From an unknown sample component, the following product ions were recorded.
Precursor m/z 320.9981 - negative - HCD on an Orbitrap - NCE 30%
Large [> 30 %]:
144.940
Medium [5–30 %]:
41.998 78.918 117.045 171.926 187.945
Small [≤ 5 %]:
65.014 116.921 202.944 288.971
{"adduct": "[M-H]-", "formula": "C12H11BrN4O2", "groups": "amide; methoxy; benzene ring; pyrazole; aryl bromide", "smiles": "COc1ccccc1C=NNC(=O)c1[nH]ncc1Br"}
